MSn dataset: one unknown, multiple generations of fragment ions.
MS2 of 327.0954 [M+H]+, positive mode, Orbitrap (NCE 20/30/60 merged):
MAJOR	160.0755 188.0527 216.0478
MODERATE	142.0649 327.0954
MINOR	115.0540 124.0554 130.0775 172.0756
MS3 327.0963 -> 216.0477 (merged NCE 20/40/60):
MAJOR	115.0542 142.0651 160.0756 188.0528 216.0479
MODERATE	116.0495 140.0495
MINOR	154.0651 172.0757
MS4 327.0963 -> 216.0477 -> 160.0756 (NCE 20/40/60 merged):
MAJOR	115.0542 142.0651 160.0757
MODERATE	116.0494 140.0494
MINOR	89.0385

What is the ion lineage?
C18H16FN2OS+ -(C6H6FN)-> C12H10NOS+ -(C2S)-> C10H10NO+
FORMULA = C18H15FN2OS
SMILES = N(C(=O)CSc1cc(C)c2ccccc2n1)c1ccccc1F
